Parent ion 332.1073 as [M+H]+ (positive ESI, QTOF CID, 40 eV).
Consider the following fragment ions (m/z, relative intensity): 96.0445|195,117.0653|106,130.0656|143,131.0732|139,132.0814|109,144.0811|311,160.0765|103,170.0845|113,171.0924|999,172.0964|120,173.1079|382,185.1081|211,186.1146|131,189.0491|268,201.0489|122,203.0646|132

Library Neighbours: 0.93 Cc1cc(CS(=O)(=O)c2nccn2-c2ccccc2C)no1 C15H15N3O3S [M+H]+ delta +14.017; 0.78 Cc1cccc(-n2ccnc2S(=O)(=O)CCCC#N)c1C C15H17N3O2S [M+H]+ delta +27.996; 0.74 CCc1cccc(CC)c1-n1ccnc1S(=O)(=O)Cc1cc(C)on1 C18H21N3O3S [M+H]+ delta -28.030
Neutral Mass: 331.0991
Formula: C16H17N3O3S
Precursor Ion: C16H18N3O3S+
Fragments: 203.0646 C11H11N2S+; 189.0491 C10H9N2S+; 173.1079 C11H13N2+; 171.0924 C11H11N2+; 96.0445 C5H6NO+
Name: 3-({[1-(2,3-dimethylphenyl)-1H-imidazol-2-yl]sulfonyl}methyl)-5-methyl-1,2-oxazole
Smiles: Cc1cc(CS(=O)(=O)c2nccn2-c2cccc(C)c2C)no1
